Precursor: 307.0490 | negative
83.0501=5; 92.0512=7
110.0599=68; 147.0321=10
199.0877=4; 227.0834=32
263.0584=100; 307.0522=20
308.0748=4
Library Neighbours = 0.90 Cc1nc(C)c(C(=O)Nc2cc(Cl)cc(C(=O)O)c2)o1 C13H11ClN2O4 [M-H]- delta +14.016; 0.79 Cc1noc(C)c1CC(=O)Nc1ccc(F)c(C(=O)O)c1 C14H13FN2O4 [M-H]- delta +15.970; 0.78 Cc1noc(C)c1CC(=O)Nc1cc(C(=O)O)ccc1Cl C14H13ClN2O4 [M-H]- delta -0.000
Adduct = [M-H]-
Formula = C14H13ClN2O4
Fragments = 263.0584 C13H12ClN2O2-, 227.0834 C13H11N2O2-, 110.0599 C6H8NO-
Smiles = Cc1noc(C)c1CC(=O)Nc1cc(Cl)cc(C(=O)O)c1
Name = 3-chloro-5-[2-(3,5-dimethyl-1,2-oxazol-4-yl)acetamido]benzoic acid
Instrument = Bruker timsTOF Pro 2
Collision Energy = stepped 20/40/60 eV
Ccs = 188.1
